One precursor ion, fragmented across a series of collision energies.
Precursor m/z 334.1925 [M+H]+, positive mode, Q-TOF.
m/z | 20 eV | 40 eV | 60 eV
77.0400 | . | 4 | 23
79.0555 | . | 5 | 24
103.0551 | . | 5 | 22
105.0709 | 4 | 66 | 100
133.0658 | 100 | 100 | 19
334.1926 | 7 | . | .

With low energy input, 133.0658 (C9H9O+) is the prominent product ion; with high energy input, 105.0709 (C8H9+) is.
What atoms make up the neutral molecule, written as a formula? C21H23N3O
Give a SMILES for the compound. c1cc(C#N)ccc1CN1CCN(C(=O)c2cc(C)ccc2C)CC1
